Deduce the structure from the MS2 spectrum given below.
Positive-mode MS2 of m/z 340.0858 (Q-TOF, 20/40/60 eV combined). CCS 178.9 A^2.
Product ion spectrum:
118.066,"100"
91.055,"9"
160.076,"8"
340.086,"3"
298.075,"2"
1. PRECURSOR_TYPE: [M+H]+
2. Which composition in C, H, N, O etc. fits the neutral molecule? C18H14ClN3O2
3. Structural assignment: CC(=O)N1c2ccccc2CC1c1nc(-c2cccc(Cl)c2)no1
